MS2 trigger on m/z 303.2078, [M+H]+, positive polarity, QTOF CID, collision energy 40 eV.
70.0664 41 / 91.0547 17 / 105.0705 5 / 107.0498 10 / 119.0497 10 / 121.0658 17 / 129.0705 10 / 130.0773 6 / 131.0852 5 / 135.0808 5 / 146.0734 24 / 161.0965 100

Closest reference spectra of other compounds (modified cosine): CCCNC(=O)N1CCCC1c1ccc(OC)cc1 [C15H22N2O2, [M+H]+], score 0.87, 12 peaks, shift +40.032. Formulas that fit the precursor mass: C15H27FN2O3 (-0.2 ppm), C17H31ClO2 (-2.4 ppm), C18H26N2O2 (+3.6 ppm), C11H23FN8O (+8.7 ppm); 13 CHNOPSFCl formulas within 10 ppm. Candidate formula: C18H26N2O2. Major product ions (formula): 161.0965 C11H13O+, 146.0734 C10H10O+, 129.0705 C10H9+, 121.0658 C8H9O+, 119.0497 C8H7O+, 107.0498 C7H7O+, 91.0547 C7H7+, 70.0664 C4H8N+. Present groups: methoxy, urea, benzene ring, pyrrolidine. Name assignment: N-cyclohexyl-2-(4-methoxyphenyl)pyrrolidine-1-carboxamide. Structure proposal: COc1ccc(C2CCCN2C(=O)NC2CCCCC2)cc1.
